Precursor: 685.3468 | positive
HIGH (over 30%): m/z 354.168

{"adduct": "[2M+Na]+", "neutral_mass": "331.1784", "formula": "C19H25NO4", "fragments": "354.168 C19H25NNaO4+", "instrument": "Bruker timsTOF Pro 2", "collision_energy": "60 eV", "ccs": "262.8"}
